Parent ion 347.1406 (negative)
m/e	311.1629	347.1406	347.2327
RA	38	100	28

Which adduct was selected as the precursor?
[M+Cl]-
Candidate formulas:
C14H25N4O2P (-1.0 ppm), C18H23F3O (+3.5 ppm), C18H26F2S (-3.6 ppm), C16H20N6O (+4.3 ppm), C12H25FN2O6 (+4.9 ppm); 16 CHNOPSFCl formulas within 5 ppm
Elemental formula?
C16H20N6O
Interpreted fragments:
311.1629 C16H19N6O-
What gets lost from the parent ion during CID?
ClH (hydrogen chloride) to 311.1629
Identify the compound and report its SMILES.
CC(C)n1ccc2c(NC(=O)CCCn3cnnn3)cccc21
Instrument:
Orbitrap ID-X
Energy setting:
NCE 15
